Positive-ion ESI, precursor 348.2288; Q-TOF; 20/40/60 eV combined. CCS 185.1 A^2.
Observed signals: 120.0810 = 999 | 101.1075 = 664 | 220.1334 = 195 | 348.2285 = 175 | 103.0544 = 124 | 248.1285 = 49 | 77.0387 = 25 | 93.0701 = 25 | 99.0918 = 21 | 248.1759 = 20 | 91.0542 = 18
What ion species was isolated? [M+H]+. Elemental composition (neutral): C19H29N3O3. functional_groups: amide, alcohol, tertiary amine, benzene ring, piperazine. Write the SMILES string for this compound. CC(C)C(O)C(=O)NC(Cc1ccccc1)C(=O)N1CCN(C)CC1.
